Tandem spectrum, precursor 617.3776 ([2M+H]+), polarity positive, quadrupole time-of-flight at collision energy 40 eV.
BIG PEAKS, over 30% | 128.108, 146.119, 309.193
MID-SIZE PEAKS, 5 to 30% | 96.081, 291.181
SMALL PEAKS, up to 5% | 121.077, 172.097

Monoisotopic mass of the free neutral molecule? 308.1848. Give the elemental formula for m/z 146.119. C7H16NO2+. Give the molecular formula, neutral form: C15H24N4O3. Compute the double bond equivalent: 6. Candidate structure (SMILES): COCC1(O)CCN(C(=O)NC2CCc3cn[nH]c3C2)CC1. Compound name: 4-hydroxy-4-(methoxymethyl)-N-(4,5,6,7-tetrahydro-1H-indazol-6-yl)piperidine-1-carboxamide.
